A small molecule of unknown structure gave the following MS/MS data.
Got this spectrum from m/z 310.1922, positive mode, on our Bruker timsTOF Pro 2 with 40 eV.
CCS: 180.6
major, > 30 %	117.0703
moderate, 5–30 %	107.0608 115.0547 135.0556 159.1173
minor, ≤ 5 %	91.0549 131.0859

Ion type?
[M+H]+
Monoisotopic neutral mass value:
309.1841
Assign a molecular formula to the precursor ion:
C19H24N3O+
Exercise: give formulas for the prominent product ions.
159.1173 C12H15+; 135.0556 C7H7N2O+; 117.0703 C9H9+; 115.0547 C9H7+; 107.0608 C6H7N2+
Ion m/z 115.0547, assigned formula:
C9H7+
Proposed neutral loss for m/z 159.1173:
C7H9N3O
What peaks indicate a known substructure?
91.0549 = benzyl/tropylium
Deduce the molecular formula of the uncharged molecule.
C19H23N3O
Determine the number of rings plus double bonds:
10
Groups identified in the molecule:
amide, benzene ring
Predicted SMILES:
CC1CCCc2ccccc2C1NC(=O)CCc1cnccn1
Annotated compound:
N-{6-methyl-6,7,8,9-tetrahydro-5H-benzo[7]annulen-5-yl}-3-(pyrazin-2-yl)propanamide
